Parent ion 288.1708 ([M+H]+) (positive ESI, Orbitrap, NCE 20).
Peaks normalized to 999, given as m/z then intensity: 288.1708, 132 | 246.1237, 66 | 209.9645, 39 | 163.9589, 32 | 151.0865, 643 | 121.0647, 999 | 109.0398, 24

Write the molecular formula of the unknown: C16H21N3O2
Which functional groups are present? amide, methoxy, benzene ring, pyrazole
Structure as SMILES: COc1ccc(CNC(=O)c2cnn(C(C)C)c2C)cc1
